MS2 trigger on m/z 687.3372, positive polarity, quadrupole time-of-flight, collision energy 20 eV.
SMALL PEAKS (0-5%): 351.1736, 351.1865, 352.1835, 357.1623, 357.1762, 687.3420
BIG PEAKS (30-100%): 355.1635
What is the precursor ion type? [2M+Na]+
Candidate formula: C18H24N2O4
Determine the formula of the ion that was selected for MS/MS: C36H48N4NaO8+
